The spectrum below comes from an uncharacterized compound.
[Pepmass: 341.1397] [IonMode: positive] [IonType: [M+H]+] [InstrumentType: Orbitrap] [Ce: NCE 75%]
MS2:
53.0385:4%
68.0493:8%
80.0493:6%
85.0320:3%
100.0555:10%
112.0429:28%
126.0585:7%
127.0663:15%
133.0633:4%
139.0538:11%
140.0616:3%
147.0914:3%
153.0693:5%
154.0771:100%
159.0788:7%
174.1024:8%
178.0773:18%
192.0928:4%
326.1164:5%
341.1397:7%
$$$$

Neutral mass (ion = [M+H]+): 341.1397 - 1.0073 = 340.1324 Da.
Candidates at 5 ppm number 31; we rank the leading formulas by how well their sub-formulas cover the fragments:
C13H18ClFN8 -0.8 ppm, 100%
C18H17FN4O2 -3.3 ppm, 100%
C9H19F2N8O2P -3.6 ppm, 100%
Candidates C18H17FN4O2 and C13H18ClFN8 share identical fragment coverage; final call C18H17FN4O2 (-3.3 ppm, RDBE 12).
Interpretation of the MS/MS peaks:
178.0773 C9H9FN3+, loss of C9H9NO2
174.1024 C10H12N3+, loss of C8H6FNO2
159.0788 C9H9N3+, loss of C9H9FNO2
154.0771 C7H9FN3+, loss of C11H9NO2
127.0663 C6H8FN2+, loss of C12H10N2O2
126.0585 C6H7FN2+, loss of C12H11N2O2
112.0429 C5H5FN2+, loss of C13H13N2O2
80.0493 C5H6N+, loss of C13H12FN3O2
68.0493 C4H6N+, loss of C14H12FN3O2
Q: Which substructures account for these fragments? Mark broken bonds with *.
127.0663 *c1ncnc(CC)c1F
126.0585 *c1ncnc(CC)c1F
112.0429 *Cc1ncnc(*)c1F
Identification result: 5-(6-ethyl-5-fluoropyrimidin-4-yl)-2-phenyl-octahydropyrrolo[3,4-c]pyrrole-1,3-dione (C18H17FN4O2) with SMILES CCc1ncnc(N2CC3C(=O)N(c4ccccc4)C(=O)C3C2)c1F.
